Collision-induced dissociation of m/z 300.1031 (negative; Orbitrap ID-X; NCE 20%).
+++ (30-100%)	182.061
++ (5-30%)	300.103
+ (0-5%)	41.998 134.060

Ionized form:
[M-H]-
Possible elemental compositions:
C20H15NO2 (+0.3 ppm), C9H20FN3O5S (-1.3 ppm), C17H16FNO3 (-3.5 ppm), C11H24ClNO4S (-3.6 ppm); 22 CHNOPSFCl formulas within 5 ppm
MolecularFormula:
C17H16FNO3
Best-matching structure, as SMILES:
O=C(O)CC(NC(=O)Cc1ccccc1)c1cccc(F)c1
